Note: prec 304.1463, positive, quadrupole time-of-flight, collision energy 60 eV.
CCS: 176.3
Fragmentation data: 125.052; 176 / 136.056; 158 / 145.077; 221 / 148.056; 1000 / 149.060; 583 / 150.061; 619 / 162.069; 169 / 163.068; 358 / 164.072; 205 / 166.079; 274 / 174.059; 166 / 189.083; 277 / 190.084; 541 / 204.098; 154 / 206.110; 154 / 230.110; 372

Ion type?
[M+H]+
What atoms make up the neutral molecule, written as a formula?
C16H18FN3O2
Compound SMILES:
Cc1cc(C)n(-c2ccc(NC(=O)C3CCCO3)cc2F)n1
